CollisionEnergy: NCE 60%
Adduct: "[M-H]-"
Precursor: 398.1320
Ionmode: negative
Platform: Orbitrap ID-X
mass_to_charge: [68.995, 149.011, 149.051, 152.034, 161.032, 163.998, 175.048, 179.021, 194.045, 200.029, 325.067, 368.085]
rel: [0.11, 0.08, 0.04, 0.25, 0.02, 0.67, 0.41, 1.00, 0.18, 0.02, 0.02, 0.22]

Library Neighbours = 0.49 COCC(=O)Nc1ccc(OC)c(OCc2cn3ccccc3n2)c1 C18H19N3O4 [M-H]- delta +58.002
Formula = C18H20F3N3O4
Fragments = 368.085 C16H13F3N3O4-, 194.045 C9H8NO4-, 175.048 C7H6F3N2-
Groups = amide, methoxy, benzene ring, pyrazole, trifluoromethyl
Smiles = COc1cc(NC(=O)Cn2nc(C(F)(F)F)c3c2CCC3)cc(OC)c1OC
